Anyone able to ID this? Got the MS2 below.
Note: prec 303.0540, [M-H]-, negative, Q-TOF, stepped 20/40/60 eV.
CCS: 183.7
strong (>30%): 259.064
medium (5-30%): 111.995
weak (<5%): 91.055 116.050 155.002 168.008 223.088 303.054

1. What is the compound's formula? C15H13ClN2O3
2. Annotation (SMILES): O=C(NC(Cc1ccccc1)C(=O)O)c1cc(Cl)ccn1
